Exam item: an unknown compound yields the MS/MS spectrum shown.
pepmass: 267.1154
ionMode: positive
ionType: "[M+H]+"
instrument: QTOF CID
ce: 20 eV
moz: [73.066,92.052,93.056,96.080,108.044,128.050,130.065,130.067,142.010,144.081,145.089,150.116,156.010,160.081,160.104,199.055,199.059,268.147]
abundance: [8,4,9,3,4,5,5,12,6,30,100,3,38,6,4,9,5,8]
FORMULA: C13H18N2O2S
NAME: 4-[(but-2-yn-1-yl)amino]-N-(propan-2-yl)benzene-1-sulfonamide
SMILES: C(C)(C)NS(=O)(=O)c1ccc(NCC#CC)cc1
